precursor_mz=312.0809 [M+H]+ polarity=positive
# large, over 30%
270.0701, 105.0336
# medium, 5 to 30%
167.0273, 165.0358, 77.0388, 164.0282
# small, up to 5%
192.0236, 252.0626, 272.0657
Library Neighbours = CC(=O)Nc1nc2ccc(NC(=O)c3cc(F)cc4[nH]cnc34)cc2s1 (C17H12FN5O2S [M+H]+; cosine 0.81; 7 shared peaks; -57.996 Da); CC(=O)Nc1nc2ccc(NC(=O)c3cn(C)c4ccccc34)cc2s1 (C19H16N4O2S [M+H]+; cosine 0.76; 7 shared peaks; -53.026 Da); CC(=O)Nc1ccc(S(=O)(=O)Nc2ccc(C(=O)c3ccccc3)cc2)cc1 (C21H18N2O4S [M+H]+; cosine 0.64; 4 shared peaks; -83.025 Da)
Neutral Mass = 311.0728
Candidate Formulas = C10H18ClF4NOS (+0.8 ppm), C16H13N3O2S (+2.5 ppm), C15H18ClNO2S (-3.4 ppm), C12H13N3O7 (-5.5 ppm); 59 CHNOPSFCl formulas within 10 ppm
Formula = C16H13N3O2S
Fragments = 270.0701 C14H12N3OS+; 192.0236 C8H6N3OS+; 164.0282 C7H6N3S+; 105.0336 C7H5O+; 77.0388 C6H5+
Diagnostic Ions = 105.0336 = benzoyl, 77.0388 = phenyl
Rdbe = 12
Groups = amide, benzene ring, thiazole
Smiles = CC(=O)Nc1nc2ccc(NC(=O)c3ccccc3)cc2s1
Instrument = Bruker timsTOF Pro 2
Collision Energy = 40 eV
Ccs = 177.0
